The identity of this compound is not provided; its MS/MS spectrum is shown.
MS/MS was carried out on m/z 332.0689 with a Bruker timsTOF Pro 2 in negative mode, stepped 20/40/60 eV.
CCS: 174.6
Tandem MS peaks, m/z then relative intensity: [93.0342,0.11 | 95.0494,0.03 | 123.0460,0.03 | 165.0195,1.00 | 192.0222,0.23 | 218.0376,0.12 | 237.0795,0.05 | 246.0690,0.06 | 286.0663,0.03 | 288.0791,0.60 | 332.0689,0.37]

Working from [M-H]-: M = 332.0689 + 1.0073 = 333.0762 Da.
Formula: C17H16ClNO4, -1.8 ppm, RDBE 10 (one of 81 candidates at 10 ppm).
With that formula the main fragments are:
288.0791 C16H15ClNO2-, loss of carbon dioxide (CO2)
218.0376 C12H9ClNO-, loss of C5H6O3
192.0222 C10H7ClNO-, loss of C7H8O3
165.0195 C8H5O4-, loss of C9H10ClN
93.0342 C6H5O-, loss of C11H10ClNO3
Each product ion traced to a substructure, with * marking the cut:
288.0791 *Cc1occ(C)c1C(=O)N1CCc2cc(Cl)ccc2C1
192.0222 *C(=O)N1CCc2cc(Cl)ccc2C1
165.0195 *C(=O)c1c(C)coc1CC(=O)O
93.0342 *Cc1occ(C)c1*
Answer: C17H16ClNO4, C(=O)(O)Cc1occ(C)c1C(=O)N1CCc2cc(Cl)ccc2C1
